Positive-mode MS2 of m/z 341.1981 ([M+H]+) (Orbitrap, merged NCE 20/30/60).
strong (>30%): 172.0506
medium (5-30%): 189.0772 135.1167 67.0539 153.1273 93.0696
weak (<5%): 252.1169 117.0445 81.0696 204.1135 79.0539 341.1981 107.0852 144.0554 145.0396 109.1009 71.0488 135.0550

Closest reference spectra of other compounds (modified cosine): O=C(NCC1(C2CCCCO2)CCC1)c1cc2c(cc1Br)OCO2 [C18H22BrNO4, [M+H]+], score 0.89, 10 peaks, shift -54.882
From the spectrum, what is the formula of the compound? C19H24N4O2
Structure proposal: c1ccn(-c2ncccc2C(=O)NC2CCOC3(CCCCC3)C2)n1
